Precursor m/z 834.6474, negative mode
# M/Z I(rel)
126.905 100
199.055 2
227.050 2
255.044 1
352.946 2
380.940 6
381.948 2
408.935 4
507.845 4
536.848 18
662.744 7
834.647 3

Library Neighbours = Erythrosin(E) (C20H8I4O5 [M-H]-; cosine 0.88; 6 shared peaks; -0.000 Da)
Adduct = [M-H]-
Neutral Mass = 835.6551
Formula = C20H8I4O5
Fragments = 662.744 C19H6I3O3-; 536.848 C19H7I2O3-; 126.905 I-
Groups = lactone, phenol, benzene ring
Smiles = O=C1OC2(c3ccccc31)c1cc(I)c(O)c(I)c1Oc1c2cc(I)c(O)c1I
Name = Erythrosin B
Instrument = Orbitrap ID-X, MSn scans merged into one pseudo-MS2
Collision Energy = stepped or merged NCE 20/30/40/60
